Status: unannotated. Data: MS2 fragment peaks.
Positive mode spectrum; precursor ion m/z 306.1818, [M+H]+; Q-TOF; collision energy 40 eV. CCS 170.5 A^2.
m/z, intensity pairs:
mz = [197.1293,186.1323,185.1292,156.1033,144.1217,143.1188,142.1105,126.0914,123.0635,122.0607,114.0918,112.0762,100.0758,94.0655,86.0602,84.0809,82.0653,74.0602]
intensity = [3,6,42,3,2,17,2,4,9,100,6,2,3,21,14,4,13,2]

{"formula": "C16H23N3O3", "smiles": "CC(=O)N1CCOC2CCN(Cc3nc(C)ccc3O)CC21"}
